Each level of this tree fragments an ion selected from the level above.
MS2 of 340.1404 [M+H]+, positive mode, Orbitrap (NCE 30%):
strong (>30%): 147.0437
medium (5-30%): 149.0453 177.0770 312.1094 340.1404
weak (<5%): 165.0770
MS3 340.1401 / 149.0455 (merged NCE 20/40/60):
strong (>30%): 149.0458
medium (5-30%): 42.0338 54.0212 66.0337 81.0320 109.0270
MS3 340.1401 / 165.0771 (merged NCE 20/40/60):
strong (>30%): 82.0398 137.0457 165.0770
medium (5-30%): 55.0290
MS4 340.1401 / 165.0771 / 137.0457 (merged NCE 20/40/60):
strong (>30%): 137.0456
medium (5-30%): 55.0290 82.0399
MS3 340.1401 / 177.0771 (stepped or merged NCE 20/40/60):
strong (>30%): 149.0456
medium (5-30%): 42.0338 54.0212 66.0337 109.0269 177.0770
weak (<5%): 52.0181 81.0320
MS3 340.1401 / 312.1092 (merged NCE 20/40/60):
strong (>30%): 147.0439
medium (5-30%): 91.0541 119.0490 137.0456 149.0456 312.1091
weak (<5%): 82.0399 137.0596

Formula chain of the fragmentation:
C17H18N5O3+, minus C11H13NO2 gives C6H5N4O+
C17H18N5O3+, minus C10H9NO2 gives C7H9N4O+, minus C2H4 gives C5H5N4O+
C17H18N5O3+, minus C9H9NO2 gives C8H9N4O+
C17H18N5O3+, minus C2H4 gives C15H14N5O3+
Formula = C17H17N5O3
Smiles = c1cnc(OCC)c2nnc(CNC(=O)c3ccc(C(C)=O)cc3)n12
